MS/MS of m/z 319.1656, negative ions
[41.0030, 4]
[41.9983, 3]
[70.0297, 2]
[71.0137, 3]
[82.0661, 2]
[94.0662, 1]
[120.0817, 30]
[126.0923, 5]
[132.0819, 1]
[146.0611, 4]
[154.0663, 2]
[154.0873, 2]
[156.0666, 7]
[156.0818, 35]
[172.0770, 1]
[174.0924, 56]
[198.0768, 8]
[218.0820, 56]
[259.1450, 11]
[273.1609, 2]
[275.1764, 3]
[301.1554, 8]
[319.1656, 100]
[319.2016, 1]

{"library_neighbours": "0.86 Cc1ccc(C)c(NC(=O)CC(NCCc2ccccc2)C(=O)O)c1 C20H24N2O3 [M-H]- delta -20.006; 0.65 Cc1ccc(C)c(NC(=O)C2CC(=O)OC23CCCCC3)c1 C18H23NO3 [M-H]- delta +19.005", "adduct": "[M-H]-", "candidate_formulas": "C11H25N6O3P (+0.9 ppm), C17H24N2O4 (-2.3 ppm), C17H27ClF2O (+3.2 ppm), C16H27F2O2P (+3.8 ppm); 12 CHNOPSFCl formulas within 5 ppm", "formula": "C17H24N2O4", "precursor_ion": "C17H23N2O4-", "smiles": "CCc1ccccc1NC(=O)CC(NCC1CCCO1)C(=O)O", "instrument": "Orbitrap ID-X", "collision_energy": "merged NCE 20/30/60"}
